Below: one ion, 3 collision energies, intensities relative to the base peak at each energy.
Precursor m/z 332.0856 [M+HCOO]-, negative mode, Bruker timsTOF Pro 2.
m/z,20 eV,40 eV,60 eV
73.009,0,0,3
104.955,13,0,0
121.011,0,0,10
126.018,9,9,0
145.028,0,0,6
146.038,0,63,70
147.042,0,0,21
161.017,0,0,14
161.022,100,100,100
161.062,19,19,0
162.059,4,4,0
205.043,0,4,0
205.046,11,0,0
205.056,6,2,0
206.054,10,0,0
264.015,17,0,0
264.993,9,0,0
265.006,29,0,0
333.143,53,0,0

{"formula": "C12H12F3N3O2", "smiles": "c1ccc(C(F)(F)F)cc1OCC(O)Cn1cnnc1"}
